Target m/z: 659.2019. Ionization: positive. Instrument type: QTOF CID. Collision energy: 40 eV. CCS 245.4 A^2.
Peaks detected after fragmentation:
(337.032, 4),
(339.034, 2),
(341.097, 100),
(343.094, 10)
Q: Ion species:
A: [2M+Na]+
Q: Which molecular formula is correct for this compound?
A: C13H22N2O3S2
